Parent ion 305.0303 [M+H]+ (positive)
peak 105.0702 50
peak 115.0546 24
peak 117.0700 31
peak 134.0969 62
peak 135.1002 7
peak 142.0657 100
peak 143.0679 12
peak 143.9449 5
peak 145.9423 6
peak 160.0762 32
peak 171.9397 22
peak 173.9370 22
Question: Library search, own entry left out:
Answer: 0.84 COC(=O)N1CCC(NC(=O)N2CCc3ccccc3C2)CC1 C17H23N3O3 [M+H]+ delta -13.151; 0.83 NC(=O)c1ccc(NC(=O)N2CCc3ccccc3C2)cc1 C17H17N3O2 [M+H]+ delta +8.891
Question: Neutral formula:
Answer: C14H13BrN2O
Question: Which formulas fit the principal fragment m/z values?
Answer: 160.0762 C10H10NO+; 142.0657 C10H8N+; 134.0969 C9H12N+; 117.0700 C9H9+; 105.0702 C8H9+
Question: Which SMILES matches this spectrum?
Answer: O=C(c1cc(Br)c[nH]1)N1CCc2ccccc2C1
Question: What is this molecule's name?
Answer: 2-(4-bromo-1H-pyrrole-2-carbonyl)-1,2,3,4-tetrahydroisoquinoline
Question: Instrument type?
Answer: Bruker timsTOF Pro 2
Question: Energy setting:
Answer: 40 eV
Question: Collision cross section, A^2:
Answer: 162.5
